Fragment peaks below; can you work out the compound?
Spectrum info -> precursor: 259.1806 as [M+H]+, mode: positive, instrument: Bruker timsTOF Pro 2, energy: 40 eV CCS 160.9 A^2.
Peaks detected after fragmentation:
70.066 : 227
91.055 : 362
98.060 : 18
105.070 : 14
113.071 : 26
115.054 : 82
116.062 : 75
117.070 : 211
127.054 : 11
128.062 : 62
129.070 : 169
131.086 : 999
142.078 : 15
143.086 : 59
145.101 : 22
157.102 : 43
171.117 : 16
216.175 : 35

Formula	C16H22N2O
Groups	urea, benzene ring, pyrrolidine
Smiles	NC(=O)N1CCCC1CC1CCCc2ccccc21
